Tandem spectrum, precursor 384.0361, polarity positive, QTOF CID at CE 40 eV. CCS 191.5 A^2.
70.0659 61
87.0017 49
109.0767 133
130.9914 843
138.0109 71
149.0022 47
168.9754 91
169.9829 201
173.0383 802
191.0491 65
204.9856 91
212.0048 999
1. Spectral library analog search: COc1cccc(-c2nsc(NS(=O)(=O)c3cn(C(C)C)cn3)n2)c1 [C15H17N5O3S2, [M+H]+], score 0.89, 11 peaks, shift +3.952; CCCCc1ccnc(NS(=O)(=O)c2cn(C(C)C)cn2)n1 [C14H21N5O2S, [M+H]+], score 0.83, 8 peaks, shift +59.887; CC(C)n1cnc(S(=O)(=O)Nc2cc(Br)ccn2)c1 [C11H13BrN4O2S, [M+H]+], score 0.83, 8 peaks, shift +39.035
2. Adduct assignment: [M+H]+
3. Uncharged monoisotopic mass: 383.0277
4. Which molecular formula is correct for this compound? C14H14ClN5O2S2
5. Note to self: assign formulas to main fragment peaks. 212.0048 C8H7ClN3S+; 130.9914 C3H3N2O2S+; 109.0767 C6H9N2+
6. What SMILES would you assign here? CC(C)n1cnc(S(=O)(=O)Nc2nc(-c3ccccc3Cl)ns2)c1
